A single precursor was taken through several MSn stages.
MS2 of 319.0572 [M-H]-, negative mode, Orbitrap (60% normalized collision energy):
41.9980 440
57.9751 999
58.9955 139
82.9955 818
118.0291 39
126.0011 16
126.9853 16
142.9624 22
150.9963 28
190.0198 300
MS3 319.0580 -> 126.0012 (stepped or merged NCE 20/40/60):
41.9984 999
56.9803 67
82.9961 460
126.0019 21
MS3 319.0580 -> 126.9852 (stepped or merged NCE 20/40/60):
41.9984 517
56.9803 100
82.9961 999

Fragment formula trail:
C15H15N2O2S2- -(C10H11NOS)-> C5H4NOS-
FORMULA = C15H16N2O2S2
SMILES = O=C(NC(=S)N(CCO)Cc1ccccc1)c1cccs1
